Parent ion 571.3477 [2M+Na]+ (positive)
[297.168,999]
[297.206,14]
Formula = C15H22N4O
Fragments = 297.168 C15H22N4NaO+
Rdbe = 7
Instrument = Bruker timsTOF Pro 2
Collision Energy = 40 eV
Ccs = 259.1
